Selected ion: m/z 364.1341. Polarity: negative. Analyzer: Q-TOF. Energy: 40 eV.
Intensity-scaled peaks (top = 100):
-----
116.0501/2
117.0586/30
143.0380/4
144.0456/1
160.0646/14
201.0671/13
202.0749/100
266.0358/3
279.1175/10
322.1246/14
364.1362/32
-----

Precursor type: [M-H]-. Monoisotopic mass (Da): 365.1409. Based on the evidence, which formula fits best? C17H23N3O4S. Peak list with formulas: 322.1246 C15H20N3O3S-; 202.0749 C11H10N2O2-; 201.0671 C11H9N2O2-; 160.0646 C9H8N2O-; 117.0586 C8H7N-. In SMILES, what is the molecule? CC1CCCN(S(=O)(=O)Nc2ccc(C3CC(=O)NC(=O)C3)cc2)C1. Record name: N-[4-(2,6-dioxopiperidin-4-yl)phenyl]-3-methylpiperidine-1-sulfonamide.
